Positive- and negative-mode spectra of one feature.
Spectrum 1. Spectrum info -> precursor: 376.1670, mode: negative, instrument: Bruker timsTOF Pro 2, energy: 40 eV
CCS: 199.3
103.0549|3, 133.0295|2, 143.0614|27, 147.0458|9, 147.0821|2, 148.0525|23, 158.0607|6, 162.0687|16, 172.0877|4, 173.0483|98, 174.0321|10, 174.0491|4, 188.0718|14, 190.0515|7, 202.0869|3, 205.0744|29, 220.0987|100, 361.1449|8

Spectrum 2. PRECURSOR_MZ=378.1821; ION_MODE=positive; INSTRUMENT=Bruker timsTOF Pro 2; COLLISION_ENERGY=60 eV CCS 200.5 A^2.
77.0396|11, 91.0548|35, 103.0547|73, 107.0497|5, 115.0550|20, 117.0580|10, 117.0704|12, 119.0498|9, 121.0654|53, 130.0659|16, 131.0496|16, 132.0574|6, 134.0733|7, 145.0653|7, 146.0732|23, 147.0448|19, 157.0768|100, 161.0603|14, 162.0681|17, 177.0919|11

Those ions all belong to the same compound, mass 377.1743 from 376.1670 as [M-H]-; 377.1748 from 378.1821 as [M+H]+.
{"formula": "C22H23N3O3", "fragments": "from the [M-H]- precursor, 220.0987 C12H14NO3-, 205.0744 C11H11NO3-, 162.0687 C8H8N3O-, 148.0525 C7H6N3O-, 143.0614 C9H7N2-", "smiles": "COc1ccc(OC)c(C2CC2C(=O)NCc2ncc(-c3ccccc3)[nH]2)c1"}
